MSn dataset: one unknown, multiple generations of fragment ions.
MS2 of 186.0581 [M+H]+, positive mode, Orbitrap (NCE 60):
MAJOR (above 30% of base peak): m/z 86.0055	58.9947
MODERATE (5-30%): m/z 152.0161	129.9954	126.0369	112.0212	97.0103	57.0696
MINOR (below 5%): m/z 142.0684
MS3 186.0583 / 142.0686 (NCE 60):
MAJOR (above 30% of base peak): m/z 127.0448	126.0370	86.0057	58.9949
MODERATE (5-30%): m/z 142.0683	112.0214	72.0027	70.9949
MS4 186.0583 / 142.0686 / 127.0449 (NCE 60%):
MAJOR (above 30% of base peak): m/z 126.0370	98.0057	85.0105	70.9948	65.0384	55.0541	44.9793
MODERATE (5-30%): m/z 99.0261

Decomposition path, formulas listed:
C8H12NO2S+, minus CO2 gives C7H12NS+, minus CH3 gives C6H9NS+
FORMULA	C8H11NO2S
SMILES	c1(C(C)(C)C)ncsc1C(=O)O
NAME	4-tert-butyl-1,3-thiazole-5-carboxylic acid
